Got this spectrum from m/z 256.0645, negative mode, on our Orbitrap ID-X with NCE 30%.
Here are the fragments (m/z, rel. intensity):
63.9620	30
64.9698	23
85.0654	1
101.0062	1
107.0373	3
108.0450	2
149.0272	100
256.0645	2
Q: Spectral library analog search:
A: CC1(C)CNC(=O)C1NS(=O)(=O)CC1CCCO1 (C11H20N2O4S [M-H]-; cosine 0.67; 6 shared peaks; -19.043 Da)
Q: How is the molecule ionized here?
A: [M-H]-
Q: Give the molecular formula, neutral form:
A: C11H15NO4S
Q: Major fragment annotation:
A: 149.0272 C5H9O3S-; 64.9698 HO2S-; 63.9620 O2S-
Q: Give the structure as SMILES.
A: O=S(=O)(CC1CCCO1)Nc1ccccc1O
